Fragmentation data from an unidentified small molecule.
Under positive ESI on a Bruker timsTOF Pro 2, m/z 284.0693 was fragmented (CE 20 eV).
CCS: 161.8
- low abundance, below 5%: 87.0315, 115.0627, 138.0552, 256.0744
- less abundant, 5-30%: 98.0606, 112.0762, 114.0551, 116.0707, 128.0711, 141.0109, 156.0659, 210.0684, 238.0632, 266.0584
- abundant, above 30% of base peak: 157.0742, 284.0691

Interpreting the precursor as [M+H]+ gives M = 284.0693 - 1.0073, i.e. 283.0620 Da.
Accurate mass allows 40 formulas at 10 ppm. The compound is C13H14ClNO4 (+3.1 ppm, 7 rings plus double bonds).
Explained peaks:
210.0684 C11H13ClNO+, loss of C2H2O3
157.0742 C7H11NO3+, loss of C6H4ClO
156.0659 C7H10NO3+, loss of C6H5ClO
141.0109 C7H6ClO+, loss of C6H9NO3
128.0711 C6H10NO2+, loss of C7H5ClO2
Correct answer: O=C(O)C1CCN(C(=O)COc2ccccc2Cl)C1 with formula C13H14ClNO4
Heads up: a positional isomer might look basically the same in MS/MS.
